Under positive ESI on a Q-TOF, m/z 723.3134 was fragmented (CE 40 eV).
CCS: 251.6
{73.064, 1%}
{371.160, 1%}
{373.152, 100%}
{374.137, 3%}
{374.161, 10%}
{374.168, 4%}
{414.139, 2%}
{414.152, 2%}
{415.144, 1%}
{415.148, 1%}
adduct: [2M+Na]+
formula: C21H22N2O3
rdbe: 12
smiles: CC1CN(C(=O)CC2CCOc3ccccc32)c2ccccc2NC1=O
